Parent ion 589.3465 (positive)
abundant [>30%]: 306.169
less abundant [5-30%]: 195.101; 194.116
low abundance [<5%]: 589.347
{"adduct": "[2M+Na]+", "neutral_mass": "283.1784", "formula": "C15H25NO4", "fragments": "306.169 C15H25NNaO4+, 195.101 C11H15O3+, 194.116 C9H17NNaO2+", "groups": "carboxylic acid; amide", "smiles": "C1CC(OCC(=O)NC(C)(C(=O)O)C2CC2)CCC1C", "instrument": "Bruker timsTOF Pro 2", "collision_energy": "stepped 20/40/60 eV", "ccs": "253.4"}
